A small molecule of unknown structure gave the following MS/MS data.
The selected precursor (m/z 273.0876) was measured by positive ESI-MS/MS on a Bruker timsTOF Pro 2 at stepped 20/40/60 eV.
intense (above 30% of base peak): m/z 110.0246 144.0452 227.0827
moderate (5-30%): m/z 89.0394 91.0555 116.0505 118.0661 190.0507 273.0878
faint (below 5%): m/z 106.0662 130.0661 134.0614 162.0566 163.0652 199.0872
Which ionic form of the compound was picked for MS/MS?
[M+H]+
Provide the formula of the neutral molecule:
C14H12N2O4
Structure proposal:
Cc1cc(C(=O)N2CC(C(=O)O)c3ccccc32)no1
Name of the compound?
1-(5-methyl-1,2-oxazole-3-carbonyl)-2,3-dihydro-1H-indole-3-carboxylic acid
